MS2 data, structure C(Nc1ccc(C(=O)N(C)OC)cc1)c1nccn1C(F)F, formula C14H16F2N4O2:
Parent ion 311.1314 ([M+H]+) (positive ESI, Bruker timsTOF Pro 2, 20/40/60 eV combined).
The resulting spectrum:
mass=311.132, height=11 = C14H17F2N4O2+; mass=280.114, height=19 = C13H14F2N4O+; mass=251.111, height=28 = C12H13F2N4+; mass=250.079, height=64 = C12H10F2N3O+; mass=210.067, height=4 = C12H8N3O+
mass=200.082, height=3 = C11H10N3O+; mass=193.098, height=13 = C10H13N2O2+; mass=182.072, height=3 = C11H8N3+; mass=133.077, height=8; mass=131.042, height=100 = C5H5F2N2+
mass=119.042, height=44 = C4H5F2N2+; mass=105.058, height=11; mass=104.050, height=6 = C7H6N+; mass=81.045, height=50 = C4H5N2+; mass=77.039, height=3 = C6H5+
mass=69.045, height=8 = C3H5N2+
Ion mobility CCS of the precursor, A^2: 172.4
